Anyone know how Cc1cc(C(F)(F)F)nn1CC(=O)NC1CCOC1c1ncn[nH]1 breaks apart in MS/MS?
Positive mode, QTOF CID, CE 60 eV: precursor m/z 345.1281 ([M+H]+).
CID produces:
[82.041/21% 93.046/45% 95.031/17% 96.020/31% 96.057/18% 108.056/20% 110.072/69% 113.052/18% 115.036/20% 116.032/17% 120.056/23% 134.022/29%(C5H3F3N+) 137.083/31% 143.042/91% 163.049/100%(C6H6F3N2+) 171.037/13%]
Ion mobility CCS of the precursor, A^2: 168.0
